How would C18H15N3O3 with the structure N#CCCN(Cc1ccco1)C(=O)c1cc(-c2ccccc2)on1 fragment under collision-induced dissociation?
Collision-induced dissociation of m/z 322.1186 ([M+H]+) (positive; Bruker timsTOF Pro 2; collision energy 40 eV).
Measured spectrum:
81.0332:100,172.0391:34,105.0332:19,77.0384:6,171.0550:5,116.0523:4,68.0489:3,91.0559:2
CCS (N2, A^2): 176.6
